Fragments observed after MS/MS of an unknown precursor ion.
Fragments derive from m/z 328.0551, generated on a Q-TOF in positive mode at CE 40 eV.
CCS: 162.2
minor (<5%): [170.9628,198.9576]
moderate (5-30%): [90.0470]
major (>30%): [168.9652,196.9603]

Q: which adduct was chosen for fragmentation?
[M+H]+
Suggest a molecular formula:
C14H18BrNO3
What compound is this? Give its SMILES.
COC1CC(CO)N(C(=O)c2cccc(Br)c2C)C1
